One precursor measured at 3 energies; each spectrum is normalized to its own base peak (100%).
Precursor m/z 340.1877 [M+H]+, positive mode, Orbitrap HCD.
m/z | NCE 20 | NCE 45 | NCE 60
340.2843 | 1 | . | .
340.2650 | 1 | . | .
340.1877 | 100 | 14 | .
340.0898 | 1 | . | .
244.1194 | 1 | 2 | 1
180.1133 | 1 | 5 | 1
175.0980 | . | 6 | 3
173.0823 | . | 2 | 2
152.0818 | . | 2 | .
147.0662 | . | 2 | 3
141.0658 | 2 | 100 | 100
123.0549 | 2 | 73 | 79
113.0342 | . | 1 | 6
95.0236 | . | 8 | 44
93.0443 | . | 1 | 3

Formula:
C17H21N7O
Report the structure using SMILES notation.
CCn1ccc(C(=O)N2CCCN(c3nnc4ccccn34)CC2)n1
What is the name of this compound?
(1-ethyl-1H-pyrazol-3-yl)(4-[1,2,4]triazolo[4,3-a]pyridin-3-yl-1,4-diazepan-1-yl)methanone
